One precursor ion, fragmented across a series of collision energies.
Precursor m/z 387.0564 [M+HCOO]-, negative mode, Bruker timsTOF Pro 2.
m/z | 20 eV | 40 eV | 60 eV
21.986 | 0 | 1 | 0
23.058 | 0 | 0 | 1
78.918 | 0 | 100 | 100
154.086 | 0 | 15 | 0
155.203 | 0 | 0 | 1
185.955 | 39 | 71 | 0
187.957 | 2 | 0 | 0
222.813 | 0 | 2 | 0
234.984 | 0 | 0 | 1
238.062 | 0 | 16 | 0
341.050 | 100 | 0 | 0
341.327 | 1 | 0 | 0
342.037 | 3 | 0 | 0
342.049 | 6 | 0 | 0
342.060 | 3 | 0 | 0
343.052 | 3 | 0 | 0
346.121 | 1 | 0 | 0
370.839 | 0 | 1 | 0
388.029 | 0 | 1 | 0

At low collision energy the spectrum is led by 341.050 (C14H18BrN2O3-); at high energy, 78.918 (Br-) takes over.
Fragments	341.050 C14H18BrN2O3-; 185.955 C6H5BrNO-; 154.086 C8H12NO2-; 78.918 Br-
Formula	C14H19BrN2O3
Smiles	Cn1cc(Br)c(C(=O)NC2CCC(CO)CC2)cc1=O
